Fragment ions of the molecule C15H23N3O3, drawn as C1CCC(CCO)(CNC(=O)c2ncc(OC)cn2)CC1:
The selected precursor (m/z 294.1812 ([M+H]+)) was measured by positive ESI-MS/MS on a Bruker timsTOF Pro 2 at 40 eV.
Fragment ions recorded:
dominant (>30%):
109.040	137.035
intermediate (5-30%):
79.054	81.070	95.086	136.051	154.062
minor (<5%):
67.055	82.029	123.118	140.145	166.062	229.133
Ion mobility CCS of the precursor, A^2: 168.3
